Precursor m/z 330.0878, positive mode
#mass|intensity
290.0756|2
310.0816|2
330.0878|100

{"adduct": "[M+H]+", "formula": "C14H14F3N3OS", "smiles": "C1(N2CCN(c3cccc(C(F)(F)F)c3)CC2)=NC(=O)CS1", "instrument": "Orbitrap ID-X", "collision_energy": "NCE 15"}
